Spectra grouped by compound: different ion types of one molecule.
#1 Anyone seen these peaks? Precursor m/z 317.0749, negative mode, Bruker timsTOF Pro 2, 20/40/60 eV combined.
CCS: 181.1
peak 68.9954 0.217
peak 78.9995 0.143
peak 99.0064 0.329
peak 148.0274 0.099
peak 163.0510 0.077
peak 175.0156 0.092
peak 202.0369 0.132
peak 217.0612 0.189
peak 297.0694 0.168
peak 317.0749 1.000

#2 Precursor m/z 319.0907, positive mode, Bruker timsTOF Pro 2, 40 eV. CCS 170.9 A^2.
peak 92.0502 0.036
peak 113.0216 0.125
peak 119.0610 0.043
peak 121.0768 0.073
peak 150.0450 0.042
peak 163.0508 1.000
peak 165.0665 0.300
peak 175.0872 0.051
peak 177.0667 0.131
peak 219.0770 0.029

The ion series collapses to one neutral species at 318.0822 from 317.0749 as [M-H]-; 318.0834 from 319.0907 as [M+H]+.
formula	C13H13F3N2O4
fragments	from the [M-H]- precursor, 297.0694 C13H11F2N2O4-; 217.0612 C11H9N2O3-; 99.0064 C2H2F3O-; 78.9995 C2HF2O-; 68.9954 CF3-
smiles	c1(NC(=O)CCOCC(F)(F)F)ccc2c(c1)oc(=O)n2C
